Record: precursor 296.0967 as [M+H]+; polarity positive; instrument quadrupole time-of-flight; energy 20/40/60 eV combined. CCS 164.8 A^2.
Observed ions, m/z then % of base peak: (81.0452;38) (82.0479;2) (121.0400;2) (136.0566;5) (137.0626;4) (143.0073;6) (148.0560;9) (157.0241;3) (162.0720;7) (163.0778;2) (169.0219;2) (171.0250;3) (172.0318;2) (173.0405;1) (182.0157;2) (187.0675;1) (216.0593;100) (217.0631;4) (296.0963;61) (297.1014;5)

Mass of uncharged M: 295.0888. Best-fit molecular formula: C14H15ClFN3O. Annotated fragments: 216.0593 C10H12ClFNO+, 148.0560 C9H7FN+, 81.0452 C4H5N2+. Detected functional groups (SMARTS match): tertiary amine, benzene ring, morpholine, imidazole, aryl fluoride, aryl chloride. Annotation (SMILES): Fc1ccc(C2CN(Cc3c[nH]cn3)CCO2)c(Cl)c1.
